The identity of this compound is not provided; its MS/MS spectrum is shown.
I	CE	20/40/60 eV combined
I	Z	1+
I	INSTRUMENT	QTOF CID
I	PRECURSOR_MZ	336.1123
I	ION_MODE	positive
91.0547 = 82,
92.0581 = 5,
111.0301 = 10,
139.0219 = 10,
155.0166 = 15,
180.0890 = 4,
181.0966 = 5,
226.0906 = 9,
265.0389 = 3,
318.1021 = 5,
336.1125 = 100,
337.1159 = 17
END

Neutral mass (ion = [M+H]+): 336.1123 - 1.0073 = 335.1050 Da.
Mass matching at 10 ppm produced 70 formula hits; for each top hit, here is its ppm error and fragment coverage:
C14H17N5O3S -0.6 ppm, 90%
C12H19FN3O5P +1.2 ppm, 90%
C12H11F2N9O -1.3 ppm, 90%
C9H18ClN9OS +2.0 ppm, 90%
C11H15F2N5O5 +2.7 ppm, 90%
Fragments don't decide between C14H17N5O3S and C12H11F2N9O here. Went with C14H17N5O3S (-0.6 ppm, RDBE 9).
Main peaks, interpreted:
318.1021 C14H16N5O2S+, loss of water (H2O)
265.0389 C10H9N4O3S+, loss of pyrrolidine (C4H9N)
180.0890 C7H10N5O+, loss of C7H8O2S
155.0166 C7H7O2S+, loss of C7H11N5O
139.0219 C7H7OS+, loss of C7H11N5O2
111.0301 C3H3N4O+, loss of C11H15NO2S
91.0547 C7H7+, loss of C7H11N5O3S
Fragments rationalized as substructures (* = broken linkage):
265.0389 *C(=O)c1nn[nH]c1NS(=O)(=O)c1cccc(C)c1
180.0890 *Nc1[nH]nnc1C(=O)N1CCCC1
155.0166 *S(=O)(=O)c1cccc(C)c1
111.0301 *Nc1[nH]nnc1C(*)=O
Compound: 3-methyl-N-[4-(pyrrolidine-1-carbonyl)-1H-1,2,3-triazol-5-yl]benzene-1-sulfonamide. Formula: C14H17N5O3S. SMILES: Cc1cccc(S(=O)(=O)Nc2[nH]nnc2C(=O)N2CCCC2)c1.
